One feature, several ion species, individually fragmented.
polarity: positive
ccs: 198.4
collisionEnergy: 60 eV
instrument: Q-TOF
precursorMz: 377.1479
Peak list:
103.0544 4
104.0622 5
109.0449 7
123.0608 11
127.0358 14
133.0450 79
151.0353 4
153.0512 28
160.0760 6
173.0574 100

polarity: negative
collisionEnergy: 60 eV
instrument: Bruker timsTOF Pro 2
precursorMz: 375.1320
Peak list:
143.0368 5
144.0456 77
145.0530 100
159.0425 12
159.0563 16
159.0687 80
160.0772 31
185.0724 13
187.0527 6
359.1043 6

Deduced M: 376.1406 from 377.1479 as [M+H]+, 376.1393 from 375.1320 as [M-H]-.
Formula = C20H19F3N2O2
Fragments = from the [M-H]- precursor, 160.0772 C10H10NO-; 159.0687 C10H9NO-; 159.0563 C9H7N2O-; 145.0530 C9H7NO-; 144.0456 C9H6NO-
Name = 3,3-dimethyl-N-{[2-methyl-4-(trifluoromethyl)phenyl]methyl}-2-oxo-2,3-dihydro-1H-indole-6-carboxamide
Smiles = Cc1cc(C(F)(F)F)ccc1CNC(=O)c1ccc2c(c1)NC(=O)C2(C)C
